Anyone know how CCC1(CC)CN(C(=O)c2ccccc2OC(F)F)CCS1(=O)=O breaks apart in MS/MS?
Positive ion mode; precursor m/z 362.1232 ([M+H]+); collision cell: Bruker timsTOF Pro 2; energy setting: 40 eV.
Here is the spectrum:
+++, above 30% of base peak: m/z 123.025 [C7H4FO+], 171.026 [C8H5F2O2+]
++, 5-30%: m/z 95.030 [C6H4F+], 121.029, 222.097, 230.154 [C15H20NO+]
+, below 5%: m/z 143.031 [C7H5F2O+], 148.077, 160.076, 194.062
